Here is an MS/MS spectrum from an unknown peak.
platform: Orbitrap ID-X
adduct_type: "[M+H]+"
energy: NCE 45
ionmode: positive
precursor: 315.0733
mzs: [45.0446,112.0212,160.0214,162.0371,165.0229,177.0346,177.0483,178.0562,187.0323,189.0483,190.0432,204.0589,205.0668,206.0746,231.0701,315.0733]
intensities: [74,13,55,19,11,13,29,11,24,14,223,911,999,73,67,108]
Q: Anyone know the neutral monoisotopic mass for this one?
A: 314.0660
Q: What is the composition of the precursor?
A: C15H15N4S2+
Q: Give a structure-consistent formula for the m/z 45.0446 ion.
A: CH5N2+
Q: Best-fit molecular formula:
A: C15H14N4S2
Q: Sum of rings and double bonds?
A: 11
Q: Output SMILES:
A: C(=NNc1ncnc2sc3c(c12)CCCC3)c1cccs1
